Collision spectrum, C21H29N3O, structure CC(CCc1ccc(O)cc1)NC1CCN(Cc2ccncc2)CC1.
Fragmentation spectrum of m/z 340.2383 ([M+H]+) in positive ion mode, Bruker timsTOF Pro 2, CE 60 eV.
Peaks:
mz,intensity,formula
65.039,9,C5H5+
77.039,3,C6H5+
80.049,2,C5H6N+
92.050,100,C6H6N+
94.064,3,C6H8N+
106.065,21,C7H8N+
107.049,15,C7H7O+
107.061,5,C6H7N2+
117.058,2,C8H7N+
119.061,10,C7H7N2+
121.076,13,C7H9N2+
130.066,2,C9H8N+
175.124,13,C11H15N2+
CCS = 177.8
